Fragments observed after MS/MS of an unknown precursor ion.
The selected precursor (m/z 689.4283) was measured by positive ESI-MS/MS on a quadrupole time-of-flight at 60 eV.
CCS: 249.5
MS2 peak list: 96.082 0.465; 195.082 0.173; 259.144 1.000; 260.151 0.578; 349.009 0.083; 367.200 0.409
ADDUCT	[2M+H]+
FORMULA	C20H28N2O3
SMILES	O=C(NCc1cccc(COC2CCCC2)c1)NC1CC2CCC1O2
